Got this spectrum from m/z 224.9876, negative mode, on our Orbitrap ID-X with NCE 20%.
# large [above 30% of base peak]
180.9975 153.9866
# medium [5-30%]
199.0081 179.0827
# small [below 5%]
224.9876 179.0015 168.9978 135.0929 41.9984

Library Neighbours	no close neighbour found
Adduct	[M-H]-
Neutral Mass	225.9945
Candidate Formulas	C9H4ClFN2O2 (+1.5 ppm), C11H8Cl2O (-1.5 ppm), C8H4FN2O3P (+2.3 ppm), C5H5F2N2O4P (-2.8 ppm), C6H5ClF2N2O3 (-3.5 ppm); 7 CHNOPSFCl formulas within 5 ppm
Formula	C9H4ClFN2O2
Fragments	180.9975 C8H3ClFN2-
Smiles	O=C(O)c1ncc2cc(Cl)c(F)cc2n1
